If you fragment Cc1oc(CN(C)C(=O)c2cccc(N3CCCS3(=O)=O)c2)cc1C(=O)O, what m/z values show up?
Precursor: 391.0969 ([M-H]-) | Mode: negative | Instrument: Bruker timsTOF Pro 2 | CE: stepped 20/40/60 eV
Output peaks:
63.9621 2
90.9856 17
93.0344 2
104.0506 2
161.0717 7
182.0606 2
235.0878 2
253.0655 5
283.1449 4
347.1071 80
391.0965 100
Ion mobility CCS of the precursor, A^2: 187.0
